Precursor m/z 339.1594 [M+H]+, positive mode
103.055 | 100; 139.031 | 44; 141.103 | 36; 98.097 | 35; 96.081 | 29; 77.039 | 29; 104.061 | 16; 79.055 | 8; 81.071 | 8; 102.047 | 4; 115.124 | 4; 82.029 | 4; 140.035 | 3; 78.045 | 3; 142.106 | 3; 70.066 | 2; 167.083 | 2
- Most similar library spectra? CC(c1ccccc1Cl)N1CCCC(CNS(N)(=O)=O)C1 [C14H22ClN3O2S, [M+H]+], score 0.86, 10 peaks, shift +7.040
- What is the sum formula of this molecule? C16H23ClN4O2
- Assign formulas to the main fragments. 141.103 C7H13N2O+, 139.031 C8H8Cl+, 103.055 C8H7+
- Moieties: urea; benzene ring; piperidine; aryl chloride
- Assigned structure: CC(NC(=O)N1CCCC(CNC(N)=O)C1)c1cccc(Cl)c1
- Proper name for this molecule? 3-[(carbamoylamino)methyl]-N-[1-(3-chlorophenyl)ethyl]piperidine-1-carboxamide
- Which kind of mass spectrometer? Bruker timsTOF Pro 2
- CE: 60 eV
- CCS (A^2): 183.4
